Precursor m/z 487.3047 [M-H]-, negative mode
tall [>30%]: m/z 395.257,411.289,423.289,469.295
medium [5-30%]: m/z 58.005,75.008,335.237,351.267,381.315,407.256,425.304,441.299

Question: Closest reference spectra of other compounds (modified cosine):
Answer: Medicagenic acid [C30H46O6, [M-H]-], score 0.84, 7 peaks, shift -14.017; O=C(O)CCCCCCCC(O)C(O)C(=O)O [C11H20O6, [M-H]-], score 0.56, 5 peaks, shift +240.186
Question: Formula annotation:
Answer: C29H44O6
Question: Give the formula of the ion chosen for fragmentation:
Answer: C29H43O6-
Question: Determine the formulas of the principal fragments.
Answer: 423.289 C28H39O3-, 411.289 C27H39O3-, 395.257 C26H35O3-
Question: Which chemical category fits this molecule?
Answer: Steroids and steroid derivatives / Hydroxysteroids
Question: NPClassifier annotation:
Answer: Terpenoids > Triterpenoids > Oleanane triterpenoids
Question: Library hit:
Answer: Polygalic acid
Question: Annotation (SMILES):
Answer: CC1(C)CCC2(C(=O)O)CCC3=C(CCC4C3(C)CCC3C4(C)CC(O)C(O)C3(C)C(=O)O)C2C1
Question: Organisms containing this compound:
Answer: Bellis perennis
Question: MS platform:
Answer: Orbitrap ID-X
Question: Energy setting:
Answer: NCE 60
